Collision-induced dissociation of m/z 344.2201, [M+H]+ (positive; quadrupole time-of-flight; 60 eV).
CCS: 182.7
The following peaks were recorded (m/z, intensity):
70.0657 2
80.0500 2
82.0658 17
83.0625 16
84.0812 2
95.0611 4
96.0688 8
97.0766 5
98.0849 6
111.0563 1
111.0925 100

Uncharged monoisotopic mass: 343.2121
Can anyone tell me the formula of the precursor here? C17H26N7O+
Annotate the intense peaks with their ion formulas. 111.0925 C6H11N2+; 98.0849 C5H10N2+; 97.0766 C5H9N2+; 96.0688 C5H8N2+; 95.0611 C5H7N2+; 82.0658 C5H8N+
Write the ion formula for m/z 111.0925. C6H11N2+
Anyone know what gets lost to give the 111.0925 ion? C11H15N5O
Which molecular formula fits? C17H25N7O
Double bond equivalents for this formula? 9
What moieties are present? tertiary amine, piperazine
Deduced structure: Cc1nnc(CN2CCN(C)C(c3nc(C4CC4)no3)C2)n1C1CC1
